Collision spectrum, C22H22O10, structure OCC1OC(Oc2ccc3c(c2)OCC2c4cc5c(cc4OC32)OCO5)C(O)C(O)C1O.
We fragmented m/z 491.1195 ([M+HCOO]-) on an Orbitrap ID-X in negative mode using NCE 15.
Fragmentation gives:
strong (>30%): 44.998 [CHO2-] 283.060 [C16H11O5-]
medium (5-30%): 491.117
weak (<5%): 207.050 445.111 [C22H21O10-]
